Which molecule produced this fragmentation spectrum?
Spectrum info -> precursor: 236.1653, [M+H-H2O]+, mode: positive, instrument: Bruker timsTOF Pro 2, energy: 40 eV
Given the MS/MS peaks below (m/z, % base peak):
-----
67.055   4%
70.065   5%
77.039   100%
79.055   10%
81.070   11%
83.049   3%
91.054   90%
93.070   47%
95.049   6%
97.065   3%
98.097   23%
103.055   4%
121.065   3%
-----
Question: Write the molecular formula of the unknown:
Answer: C14H23NO3
Question: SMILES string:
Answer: CN(CC1(CO)CC1)C(=O)C1CC12CCOCC2
